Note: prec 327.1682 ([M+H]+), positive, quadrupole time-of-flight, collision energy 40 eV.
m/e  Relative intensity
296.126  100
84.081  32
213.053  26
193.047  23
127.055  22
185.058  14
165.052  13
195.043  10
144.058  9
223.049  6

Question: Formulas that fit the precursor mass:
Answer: C13H27ClN2O5 (+0.2 ppm), C17H21F3N2O (+1.0 ppm), C15H18N8O (+1.7 ppm), C9H20F2N8O3 (-5.3 ppm); 39 CHNOPSFCl formulas within 10 ppm
Question: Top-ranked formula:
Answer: C17H21F3N2O
Question: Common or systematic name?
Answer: methyl[(1-{2-[4-(trifluoromethyl)phenyl]cyclopropanecarbonyl}pyrrolidin-2-yl)methyl]amine
Question: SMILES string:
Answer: CNCC1CCCN1C(=O)C1CC1c1ccc(C(F)(F)F)cc1
